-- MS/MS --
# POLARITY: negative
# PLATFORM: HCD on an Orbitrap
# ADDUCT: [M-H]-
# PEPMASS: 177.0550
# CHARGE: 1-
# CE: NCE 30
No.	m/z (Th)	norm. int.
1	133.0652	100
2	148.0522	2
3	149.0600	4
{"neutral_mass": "178.0630", "candidate_formulas": "C5H11ClN4O (+0.8 ppm), C8H12F2S (-2.8 ppm), C10H10O3 (-4.0 ppm)", "formula": "C10H10O3", "fragments": "149.0600 C9H9O2-, 133.0652 C9H9O-", "smiles": "Cc1cccc2c1OC(C(=O)O)C2"}
